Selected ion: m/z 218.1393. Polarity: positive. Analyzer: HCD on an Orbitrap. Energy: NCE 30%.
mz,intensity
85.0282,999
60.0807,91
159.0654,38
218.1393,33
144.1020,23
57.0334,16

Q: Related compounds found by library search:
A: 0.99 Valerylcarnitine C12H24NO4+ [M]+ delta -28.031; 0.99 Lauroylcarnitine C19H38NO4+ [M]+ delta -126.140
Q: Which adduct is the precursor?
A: [M]+
Q: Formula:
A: C10H20NO4+
Q: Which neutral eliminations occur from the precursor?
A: C3H9N (trimethylamine) to 159.0654
Q: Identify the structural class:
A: Fatty acid esters
Q: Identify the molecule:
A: Propionyl-L-Carnitine
Q: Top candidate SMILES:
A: CCC(=O)OC(CC(=O)O)C[N+](C)(C)C
Q: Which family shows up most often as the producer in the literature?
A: Hominidae
